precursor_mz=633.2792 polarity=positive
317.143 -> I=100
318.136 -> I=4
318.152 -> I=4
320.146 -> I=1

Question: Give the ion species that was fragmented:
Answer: [2M+H]+
Question: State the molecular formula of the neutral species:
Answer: C16H20N4OS
Question: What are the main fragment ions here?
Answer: 317.143 C16H21N4OS+
Question: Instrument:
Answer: Bruker timsTOF Pro 2
Question: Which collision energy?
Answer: 20 eV
Question: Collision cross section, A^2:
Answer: 241.2
